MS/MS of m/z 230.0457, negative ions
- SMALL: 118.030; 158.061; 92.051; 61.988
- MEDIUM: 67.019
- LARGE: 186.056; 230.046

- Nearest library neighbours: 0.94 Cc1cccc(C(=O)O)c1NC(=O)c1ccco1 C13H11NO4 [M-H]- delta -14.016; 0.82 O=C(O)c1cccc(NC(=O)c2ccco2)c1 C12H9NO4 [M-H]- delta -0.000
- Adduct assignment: [M-H]-
- Theoretical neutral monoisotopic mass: 231.0532
- Formula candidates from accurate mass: C10H11F2NOS (+0.2 ppm), C12H9NO4 (-0.8 ppm), C5H15ClN3O3P (-4.2 ppm), C7H12F3NO2S (-4.8 ppm), C7H9F4NO3 (+4.8 ppm); 7 CHNOPSFCl formulas within 5 ppm
- Formula: C12H9NO4
- Can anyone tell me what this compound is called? 2-(furan-2-amido)benzoic acid
- Annotation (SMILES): O=C(Nc1ccccc1C(=O)O)c1ccco1
- Instrument: Orbitrap ID-X
- CE: NCE 20
